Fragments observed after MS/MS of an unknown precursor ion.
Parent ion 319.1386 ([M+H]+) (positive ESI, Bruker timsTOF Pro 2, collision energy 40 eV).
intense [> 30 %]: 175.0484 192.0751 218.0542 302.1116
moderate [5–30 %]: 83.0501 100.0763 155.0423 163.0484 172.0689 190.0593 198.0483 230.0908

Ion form [M+H]+; neutral M computed as 319.1386 - 1.0073 = 318.1313.
Elemental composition C13H17F3N4O2 (+3.0 ppm, RDBE 6), picked from 45 formulas within 10 ppm.
Breaking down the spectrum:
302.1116 C13H15F3N3O2+, loss of ammonia (H3N)
218.0542 C8H7F3N3O+, loss of C5H11NO
192.0751 C7H9F3N3+, loss of C6H9NO2
175.0484 C7H6F3N2+, loss of C6H12N2O2
83.0501 C5H7O+, loss of C8H11F3N4O
Formula C13H17F3N4O2 - structure C(N)C1CCC(C(=O)N2CCc3[nH]nc(C(F)(F)F)c3C2)O1.
